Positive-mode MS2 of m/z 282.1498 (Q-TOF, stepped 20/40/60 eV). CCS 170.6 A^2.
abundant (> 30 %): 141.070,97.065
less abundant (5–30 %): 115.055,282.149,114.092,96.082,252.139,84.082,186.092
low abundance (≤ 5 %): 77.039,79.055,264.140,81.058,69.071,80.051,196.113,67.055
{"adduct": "[M+H-H2O]+", "neutral_mass": "299.1521", "precursor_ion": "C18H20NO2+", "fragments": "252.139 C17H18NO+, 141.070 C11H9+, 114.092 C6H12NO+, 97.065 C6H9O+, 96.082 C6H10N+", "neutral_losses": "CH2O (formaldehyde) to 252.139", "diagnostic_ions": "77.039 = phenyl", "formula": "C18H21NO3", "rdbe": "9", "groups": "amide, alcohol, benzene ring", "smiles": "c1cc(CC(=O)NCC2(O)CCOCC2)c2ccccc2c1"}
